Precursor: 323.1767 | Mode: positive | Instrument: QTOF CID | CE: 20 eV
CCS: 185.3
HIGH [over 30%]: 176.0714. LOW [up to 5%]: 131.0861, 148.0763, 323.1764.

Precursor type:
[M+H]+
Which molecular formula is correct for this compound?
C20H22N2O2
Formula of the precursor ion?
C20H23N2O2+
Major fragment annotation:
176.0714 C10H10NO2+, 131.0861 C10H11+
In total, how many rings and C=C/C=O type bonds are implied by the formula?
11
Predicted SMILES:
Cc1ccccc1C1CC1NC(=O)c1ccc2c(c1)N(C)CCO2
Identified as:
rac-4-methyl-N-[(1R,2S)-2-(2-methylphenyl)cyclopropyl]-3,4-dihydro-2H-1,4-benzoxazine-6-carboxamide
